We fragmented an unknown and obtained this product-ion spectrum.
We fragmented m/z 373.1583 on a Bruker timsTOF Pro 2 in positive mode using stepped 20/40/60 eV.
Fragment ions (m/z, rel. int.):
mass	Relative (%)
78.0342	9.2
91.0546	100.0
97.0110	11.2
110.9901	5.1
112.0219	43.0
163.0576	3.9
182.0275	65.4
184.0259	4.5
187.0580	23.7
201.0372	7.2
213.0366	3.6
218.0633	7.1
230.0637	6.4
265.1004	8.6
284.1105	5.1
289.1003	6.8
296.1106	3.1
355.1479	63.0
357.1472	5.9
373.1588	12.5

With [M+H]+ as the ion type, we get M = 373.1583 - 1.0073 = 372.1510.
Within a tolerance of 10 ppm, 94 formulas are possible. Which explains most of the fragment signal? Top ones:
C20H24N2O3S +0.7 ppm, 97%
C13H24N8OS2 -1.1 ppm, 89%
C17H25FN2O4S -2.4 ppm, 89%
C15H25ClN6OS +3.0 ppm, 91%
C14H25N6O2PS +3.5 ppm, 97%
Tied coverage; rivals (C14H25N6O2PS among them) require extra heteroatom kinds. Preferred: C20H24N2O3S, +0.7 ppm, RDBE 10.
Here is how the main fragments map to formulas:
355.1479 C20H23N2O2S+, loss of water (H2O)
182.0275 C8H8NO2S+, loss of C12H17NO
112.0219 C5H6NS+, loss of C15H19NO3
97.0110 C5H5S+, loss of C15H20N2O3
91.0546 C7H7+, loss of C13H18N2O3S; benzyl/tropylium
Substructures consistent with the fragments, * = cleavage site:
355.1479 *CC1(CN(Cc2ccccc2)C(=O)c2ccc(CNC(C)=O)s2)CC1
182.0275 *C(=O)c1ccc(CNC(C)=O)s1
112.0219 *NCc1ccc(*)s1
97.0110 *Cc1ccc(*)s1
Candidate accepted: c1ccccc1CN(CC1(CO)CC1)C(=O)c1ccc(CNC(C)=O)s1, C20H24N2O3S.
Similar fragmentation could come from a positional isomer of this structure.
